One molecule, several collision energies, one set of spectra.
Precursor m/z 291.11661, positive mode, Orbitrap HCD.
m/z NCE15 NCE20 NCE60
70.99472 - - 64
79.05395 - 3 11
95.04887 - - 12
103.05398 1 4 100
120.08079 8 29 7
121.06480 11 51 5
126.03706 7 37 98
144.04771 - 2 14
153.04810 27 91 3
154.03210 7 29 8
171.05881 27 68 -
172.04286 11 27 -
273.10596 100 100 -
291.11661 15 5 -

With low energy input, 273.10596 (C15H17N2OS+) is the prominent product ion; with high energy input, 103.05398 (C8H7+) is.
- Adduct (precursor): [M+H]+
- Fragment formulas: 273.10596 C15H17N2OS+, 171.05881 C7H11N2OS+, 154.03210 C7H8NOS+, 153.04810 C7H9N2S+, 126.03706 C6H8NS+, 121.06480 C8H9O+, 120.08079 C8H10N+, 103.05398 C8H7+
- Identify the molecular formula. C15H18N2O2S
- Structure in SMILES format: CCc1nc(CC(=O)NC(CO)c2ccccc2)cs1
